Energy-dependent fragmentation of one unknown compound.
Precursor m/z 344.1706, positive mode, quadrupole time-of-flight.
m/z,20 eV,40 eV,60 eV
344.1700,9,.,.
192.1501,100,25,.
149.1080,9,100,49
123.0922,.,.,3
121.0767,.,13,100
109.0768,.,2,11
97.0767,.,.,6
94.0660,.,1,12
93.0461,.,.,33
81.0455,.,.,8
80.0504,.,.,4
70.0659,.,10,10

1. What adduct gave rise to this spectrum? [M+H]+
2. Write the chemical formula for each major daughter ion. 192.1501 C11H18N3+, 70.0659 C4H8N+
3. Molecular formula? C15H20F3N5O
4. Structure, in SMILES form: C1CC(c2cnn(CC)c2)CCN1Cc1nc(CC(F)(F)F)no1
5. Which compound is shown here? 4-(1-ethyl-1H-pyrazol-4-yl)-1-{[3-(2,2,2-trifluoroethyl)-1,2,4-oxadiazol-5-yl]methyl}piperidine
